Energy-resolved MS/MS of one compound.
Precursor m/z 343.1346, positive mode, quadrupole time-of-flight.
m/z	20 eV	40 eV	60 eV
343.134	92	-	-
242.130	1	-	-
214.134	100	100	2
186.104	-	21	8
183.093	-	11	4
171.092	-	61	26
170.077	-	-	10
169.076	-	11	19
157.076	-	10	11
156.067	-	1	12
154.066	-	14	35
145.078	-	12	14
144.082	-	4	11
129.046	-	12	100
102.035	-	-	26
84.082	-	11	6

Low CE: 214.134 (C13H16N3+) most intense. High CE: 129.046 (C8H5N2+) most intense.
{"adduct": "[M+H]+", "fragments": "214.134 C13H16N3+, 186.104 C11H12N3+, 183.093 C12H11N2+, 171.092 C11H11N2+, 169.076 C11H9N2+, 157.076 C10H9N2+, 156.067 C10H8N2+, 154.066 C11H8N+", "formula": "C16H18N6OS", "smiles": "N#Cc1ccccc1N1CCCN(CC(=O)Nc2nncs2)CC1"}
